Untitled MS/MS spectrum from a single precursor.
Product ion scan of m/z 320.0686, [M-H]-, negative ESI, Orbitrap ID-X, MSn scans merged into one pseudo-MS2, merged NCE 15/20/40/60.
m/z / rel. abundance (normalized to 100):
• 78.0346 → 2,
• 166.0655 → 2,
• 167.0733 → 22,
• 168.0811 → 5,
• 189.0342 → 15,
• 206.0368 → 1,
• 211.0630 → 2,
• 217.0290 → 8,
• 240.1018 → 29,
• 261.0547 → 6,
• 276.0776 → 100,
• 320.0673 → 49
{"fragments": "276.0776 C15H15ClNO2-; 240.1018 C15H14NO2-; 167.0733 C12H9N-", "formula": "C16H16ClNO4", "smiles": "c1c(Cl)ccc(C(=O)O)c1-c1cc(C(=O)OCC)c(C)n1C", "name": "4-Chloro-2-(4-(ethoxycarbonyl)-1,5-dimethyl-1H-pyrrol-2-yl)benzoic acid"}
